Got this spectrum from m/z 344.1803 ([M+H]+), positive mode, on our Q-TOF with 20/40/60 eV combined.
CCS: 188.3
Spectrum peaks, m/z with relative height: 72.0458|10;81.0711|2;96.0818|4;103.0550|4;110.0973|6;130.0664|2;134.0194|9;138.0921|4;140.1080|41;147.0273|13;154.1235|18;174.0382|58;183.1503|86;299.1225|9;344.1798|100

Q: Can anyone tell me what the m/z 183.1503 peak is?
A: C10H19N2O+
Q: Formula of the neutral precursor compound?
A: C19H25N3OS
Q: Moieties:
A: amide; tertiary amine; benzene ring; piperidine; thiazole
Q: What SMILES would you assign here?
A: CN(C)C(=O)CC1CCN(Cc2ncc(-c3ccccc3)s2)CC1
